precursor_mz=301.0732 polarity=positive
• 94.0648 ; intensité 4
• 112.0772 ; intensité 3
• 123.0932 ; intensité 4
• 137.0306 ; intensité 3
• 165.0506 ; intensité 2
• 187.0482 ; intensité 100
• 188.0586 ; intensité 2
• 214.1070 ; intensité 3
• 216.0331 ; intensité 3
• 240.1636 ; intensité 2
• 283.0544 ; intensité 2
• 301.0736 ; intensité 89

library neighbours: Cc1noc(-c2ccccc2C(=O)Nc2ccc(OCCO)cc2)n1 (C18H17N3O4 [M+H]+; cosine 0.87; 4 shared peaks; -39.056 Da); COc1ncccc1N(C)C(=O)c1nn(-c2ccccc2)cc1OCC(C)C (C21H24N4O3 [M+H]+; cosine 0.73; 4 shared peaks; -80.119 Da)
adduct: [M+Na]+
formula: C12H14N4O2S
fragments: 187.0482 C8H8N2NaO2+; 123.0932 C7H11N2+
smiles: Cc1csc(NC(=O)Cc2c(C)nc(C)[nH]c2=O)n1
instrument: Bruker timsTOF Pro 2
collision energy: 20/40/60 eV combined
ccs: 167.9
